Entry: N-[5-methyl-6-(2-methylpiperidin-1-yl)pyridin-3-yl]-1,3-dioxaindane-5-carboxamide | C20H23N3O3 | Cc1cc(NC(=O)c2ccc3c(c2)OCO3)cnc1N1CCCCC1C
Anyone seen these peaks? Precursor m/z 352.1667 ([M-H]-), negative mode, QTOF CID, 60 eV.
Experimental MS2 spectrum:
mz,Abundance
65.004,123
91.019,984
92.027,124
93.034,1000
120.022,123
121.028,192
148.051,378
172.051,260
240.078,573
252.077,144
266.094,415
322.156,114
